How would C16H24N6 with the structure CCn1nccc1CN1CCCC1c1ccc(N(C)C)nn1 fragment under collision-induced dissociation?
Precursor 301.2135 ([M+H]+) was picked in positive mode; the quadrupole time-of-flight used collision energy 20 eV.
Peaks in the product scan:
#1 109.076|33
#2 164.119|30
#3 176.119|16
#4 178.135|19
#5 191.130|11
#6 205.145|16
#7 232.157|17
#8 301.214|100
